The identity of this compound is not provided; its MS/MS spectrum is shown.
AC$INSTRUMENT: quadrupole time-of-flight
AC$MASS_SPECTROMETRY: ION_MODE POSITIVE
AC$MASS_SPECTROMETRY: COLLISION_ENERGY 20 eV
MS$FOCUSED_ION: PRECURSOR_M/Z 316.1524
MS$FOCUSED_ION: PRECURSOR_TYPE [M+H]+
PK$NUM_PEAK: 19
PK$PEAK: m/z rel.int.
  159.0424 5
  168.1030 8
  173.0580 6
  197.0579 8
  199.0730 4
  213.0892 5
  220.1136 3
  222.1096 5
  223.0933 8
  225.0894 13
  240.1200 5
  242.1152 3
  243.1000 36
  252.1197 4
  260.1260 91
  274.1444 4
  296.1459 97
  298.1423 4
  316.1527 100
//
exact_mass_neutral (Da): 315.1446. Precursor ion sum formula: C16H21F3NO2+. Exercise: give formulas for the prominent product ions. 296.1459 C16H20F2NO2+, 260.1260 C13H17F3NO+, 243.1000 C13H14F3O+, 225.0894 C13H12F3+, 223.0933 C13H13F2O+, 197.0579 C11H8F3+, 173.0580 C9H8F3+, 168.1030 C9H14NO2+. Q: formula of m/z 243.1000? C13H14F3O+. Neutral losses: FH (hydrogen fluoride) to 296.1459. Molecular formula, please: C16H20F3NO2. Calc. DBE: 6. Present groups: amide; benzene ring; trifluoromethyl. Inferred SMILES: FC(F)(F)c1cccc(C2(CNC(=O)CC)CCOCC2)c1.
